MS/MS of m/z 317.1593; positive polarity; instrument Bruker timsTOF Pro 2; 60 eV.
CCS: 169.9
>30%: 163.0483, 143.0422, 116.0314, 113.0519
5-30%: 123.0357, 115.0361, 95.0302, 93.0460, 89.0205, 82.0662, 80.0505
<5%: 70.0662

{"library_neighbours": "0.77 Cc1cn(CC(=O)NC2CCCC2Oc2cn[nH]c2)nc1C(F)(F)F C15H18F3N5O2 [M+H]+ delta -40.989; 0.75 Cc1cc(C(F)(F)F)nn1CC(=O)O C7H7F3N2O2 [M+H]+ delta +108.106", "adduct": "[M+H]+", "neutral_mass": "316.1511", "candidate_formulas": "C14H19F3N4O (+2.9 ppm), C9H26ClN6O2P (-7.3 ppm), C11H20N6O5 (+7.9 ppm); 37 CHNOPSFCl formulas within 10 ppm", "formula": "C14H19F3N4O", "fragments": "163.0483 C6H6F3N2+; 123.0357 C6H4FN2+; 82.0662 C5H8N+; 70.0662 C4H8N+", "diagnostic_ions": "70.0662 = pyrrolinium (proline/pyrrolidine immonium)", "groups": "amide, secondary amine, pyrrolidine, pyrazole, trifluoromethyl", "smiles": "Cc1cn(CC(=O)N(C2CC2)C2CCNC2)nc1C(F)(F)F"}
